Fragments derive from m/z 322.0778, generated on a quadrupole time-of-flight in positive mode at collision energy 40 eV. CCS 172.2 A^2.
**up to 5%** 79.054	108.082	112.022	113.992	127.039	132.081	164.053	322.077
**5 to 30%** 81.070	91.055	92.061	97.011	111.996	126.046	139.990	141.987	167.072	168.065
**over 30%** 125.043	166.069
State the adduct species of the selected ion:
[M+H]+
Determine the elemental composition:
C15H16ClN3OS
Proposed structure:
Cc1nc2c(s1)CCCC2CNC(=O)c1ccncc1Cl
